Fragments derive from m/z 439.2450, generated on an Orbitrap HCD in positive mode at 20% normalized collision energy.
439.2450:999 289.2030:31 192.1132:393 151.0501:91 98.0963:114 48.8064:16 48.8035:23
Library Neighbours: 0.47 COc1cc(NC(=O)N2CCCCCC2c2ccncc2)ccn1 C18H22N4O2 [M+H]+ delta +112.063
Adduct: [M+H]+
Formula: C23H30N6O3
Fragments: 289.2030 C16H25N4O+, 192.1132 C10H14N3O+, 151.0501 C7H7N2O2+, 98.0963 C6H12N+
Smiles: O(CC1CCN(C(=O)Cn2cnc(C)cc2=O)CC1)c1ccc2nc(C(C)(C)C)cn2n1
